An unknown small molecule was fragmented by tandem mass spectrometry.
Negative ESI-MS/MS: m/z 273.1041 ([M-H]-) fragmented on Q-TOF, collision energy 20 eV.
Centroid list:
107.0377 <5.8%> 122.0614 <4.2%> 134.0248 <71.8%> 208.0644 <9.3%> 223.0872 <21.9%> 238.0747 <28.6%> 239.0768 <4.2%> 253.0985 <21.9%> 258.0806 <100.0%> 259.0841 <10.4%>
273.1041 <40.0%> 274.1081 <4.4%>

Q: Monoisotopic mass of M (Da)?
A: 274.1118
Q: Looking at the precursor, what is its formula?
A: C15H14FN2O2-
Q: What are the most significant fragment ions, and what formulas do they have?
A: 258.0806 C14H11FN2O2-; 238.0747 C14H10N2O2-; 134.0248 C7H4NO2-
Q: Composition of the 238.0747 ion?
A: C14H10N2O2-
Q: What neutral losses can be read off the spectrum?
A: CH3 (a methyl radical) to 258.0806
Q: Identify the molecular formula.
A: C15H15FN2O2
Q: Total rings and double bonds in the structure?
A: 9
Q: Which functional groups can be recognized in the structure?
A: amide; methoxy; aniline nitrogen; benzene ring; aryl fluoride
Q: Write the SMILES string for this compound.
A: COc1ccc(NC(=O)CNc2ccccc2F)cc1
